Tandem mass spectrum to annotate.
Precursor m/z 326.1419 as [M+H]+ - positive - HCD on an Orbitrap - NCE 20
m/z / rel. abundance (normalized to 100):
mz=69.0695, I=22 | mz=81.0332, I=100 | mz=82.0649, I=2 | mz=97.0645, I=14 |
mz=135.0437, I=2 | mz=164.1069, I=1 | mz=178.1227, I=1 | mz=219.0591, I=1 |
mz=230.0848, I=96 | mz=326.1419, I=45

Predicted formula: C16H23NO4S
What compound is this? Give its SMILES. O=C(C1CCCC1)N1CCC(S(=O)(=O)Cc2ccco2)CC1
